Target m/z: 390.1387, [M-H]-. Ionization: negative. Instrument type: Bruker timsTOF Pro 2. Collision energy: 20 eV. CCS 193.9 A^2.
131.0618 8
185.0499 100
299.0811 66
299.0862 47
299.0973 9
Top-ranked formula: C21H21N5OS
What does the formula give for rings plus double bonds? 14
Substructure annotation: nitrile, thioether, benzene ring, morpholine
Structure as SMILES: N#Cc1ccc(CSc2nnc(N3CCOCC3)n2Cc2ccccc2)cc1
Common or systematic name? 4-({[4-benzyl-5-(morpholin-4-yl)-4H-1,2,4-triazol-3-yl]sulfanyl}methyl)benzonitrile
